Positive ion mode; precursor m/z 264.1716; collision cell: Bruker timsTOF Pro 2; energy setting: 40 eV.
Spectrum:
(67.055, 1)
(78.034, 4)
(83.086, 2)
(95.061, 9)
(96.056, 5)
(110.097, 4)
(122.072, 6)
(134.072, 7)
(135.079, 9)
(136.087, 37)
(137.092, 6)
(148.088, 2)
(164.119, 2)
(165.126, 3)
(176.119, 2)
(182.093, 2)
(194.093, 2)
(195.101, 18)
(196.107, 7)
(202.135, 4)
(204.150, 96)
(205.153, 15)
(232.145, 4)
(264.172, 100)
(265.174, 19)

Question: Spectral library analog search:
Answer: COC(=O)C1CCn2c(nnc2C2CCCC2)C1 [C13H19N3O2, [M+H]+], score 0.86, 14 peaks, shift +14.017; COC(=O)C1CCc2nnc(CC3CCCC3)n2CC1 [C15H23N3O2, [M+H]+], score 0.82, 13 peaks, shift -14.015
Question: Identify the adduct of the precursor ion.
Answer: [M+H]+
Question: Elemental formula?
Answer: C14H21N3O2
Question: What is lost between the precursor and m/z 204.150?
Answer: C2H4O2
Question: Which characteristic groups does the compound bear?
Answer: ester, methoxy
Question: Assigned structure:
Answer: COC(=O)C1CCn2c(CC3CCCC3)nnc2C1
